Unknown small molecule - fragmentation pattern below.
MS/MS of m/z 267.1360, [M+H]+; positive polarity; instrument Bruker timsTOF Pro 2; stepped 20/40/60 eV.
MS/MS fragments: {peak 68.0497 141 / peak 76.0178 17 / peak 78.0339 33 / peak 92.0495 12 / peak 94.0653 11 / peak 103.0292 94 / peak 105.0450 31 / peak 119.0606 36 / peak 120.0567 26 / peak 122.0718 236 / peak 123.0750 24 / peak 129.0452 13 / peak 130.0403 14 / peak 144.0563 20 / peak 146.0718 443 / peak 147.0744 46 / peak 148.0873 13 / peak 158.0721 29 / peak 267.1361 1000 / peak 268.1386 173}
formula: C14H14N6
name: 2-{3-cyclopropyl-5H,6H,7H,8H-[1,2,4]triazolo[4,3-a]pyrazin-7-yl}pyridine-3-carbonitrile
smiles: N#Cc1cccnc1N1CCn2c(nnc2C2CC2)C1
